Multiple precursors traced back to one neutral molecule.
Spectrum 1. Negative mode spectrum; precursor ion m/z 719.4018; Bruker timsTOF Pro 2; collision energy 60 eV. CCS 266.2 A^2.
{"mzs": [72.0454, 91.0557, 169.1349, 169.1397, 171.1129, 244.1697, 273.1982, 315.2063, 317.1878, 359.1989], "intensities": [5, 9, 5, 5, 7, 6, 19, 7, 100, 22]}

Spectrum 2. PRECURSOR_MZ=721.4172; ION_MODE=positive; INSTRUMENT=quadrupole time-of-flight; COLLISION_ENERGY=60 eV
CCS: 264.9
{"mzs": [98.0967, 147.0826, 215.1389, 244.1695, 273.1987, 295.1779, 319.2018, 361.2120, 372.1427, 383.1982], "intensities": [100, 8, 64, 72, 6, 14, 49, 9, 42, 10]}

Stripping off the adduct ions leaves 360.2045 from 719.4018 as [2M-H]-; 360.2050 from 721.4172 as [2M+H]+.
Q: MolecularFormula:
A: C20H28N2O4
Q: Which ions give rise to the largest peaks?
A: from the [2M-H]- precursor, 359.1989 C20H27N2O4-; 317.1878 C18H25N2O3-; 315.2063 C19H27N2O2-; 273.1982 C17H25N2O-; 91.0557 C7H7-
Q: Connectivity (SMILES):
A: CC(=O)N(CC(=O)O)C1CCCN(C(=O)CCCc2ccccc2)CC1
Q: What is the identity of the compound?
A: 2-{N-[1-(4-phenylbutanoyl)azepan-4-yl]acetamido}acetic acid
